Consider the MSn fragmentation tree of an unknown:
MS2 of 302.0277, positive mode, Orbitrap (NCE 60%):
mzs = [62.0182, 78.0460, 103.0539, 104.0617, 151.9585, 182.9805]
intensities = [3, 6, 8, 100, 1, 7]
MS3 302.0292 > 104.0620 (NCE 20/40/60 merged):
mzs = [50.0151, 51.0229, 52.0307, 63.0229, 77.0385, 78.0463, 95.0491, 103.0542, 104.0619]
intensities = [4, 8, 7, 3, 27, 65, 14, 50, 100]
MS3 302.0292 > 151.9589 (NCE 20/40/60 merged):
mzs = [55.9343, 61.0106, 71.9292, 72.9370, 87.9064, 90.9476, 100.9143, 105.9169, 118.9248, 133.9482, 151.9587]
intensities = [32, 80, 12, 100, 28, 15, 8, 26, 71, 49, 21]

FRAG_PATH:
C14H13BrN3+ -(C6H5BrN3)-> C8H8+
{"adduct": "[M+H]+", "formula": "C14H12BrN3", "smiles": "c1ccnc(NCCc2ccc(Br)cc2)c1C#N"}
